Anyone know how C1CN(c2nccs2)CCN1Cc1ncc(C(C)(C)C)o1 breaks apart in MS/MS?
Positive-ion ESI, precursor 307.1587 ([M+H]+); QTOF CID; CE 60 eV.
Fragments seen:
67.042 / 7 C4H5N+, 68.049 / 5 C4H6N+, 77.039 / 4, 80.050 / 32 C5H6N+, 81.045 / 6 C4H5N2+, 82.065 / 34 C5H8N+, 86.006 / 12 C3H4NS+, 94.065 / 11 C6H8N+, 96.080 / 8 C6H10N+, 99.013 / 4, 100.021 / 39, 101.017 / 25 C3H5N2S+, 111.001 / 15 C4H3N2S+, 113.018 / 9 C4H5N2S+, 125.018 / 9 C5H5N2S+, 127.033 / 100 C5H7N2S+, 139.032 / 9 C6H7N2S+, 151.032 / 4 C7H7N2S+, 153.048 / 46 C7H9N2S+
CCS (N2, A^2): 178.2
